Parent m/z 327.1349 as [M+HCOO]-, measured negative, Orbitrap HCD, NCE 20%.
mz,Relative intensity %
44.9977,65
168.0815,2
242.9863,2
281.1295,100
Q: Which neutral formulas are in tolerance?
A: C17H18N2O2 (-0.5 ppm), C7H16F2N8O2 (+1.0 ppm), C12H21F3N2S (-3.7 ppm), C11H24Cl2N4 (-3.9 ppm); 12 CHNOPSFCl formulas within 5 ppm
Q: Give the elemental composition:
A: C17H18N2O2
Q: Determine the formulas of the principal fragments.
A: 281.1295 C17H17N2O2-
Q: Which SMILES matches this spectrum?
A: Cc1cccc(-c2cncc(C(=O)NC3CCOC3)c2)c1
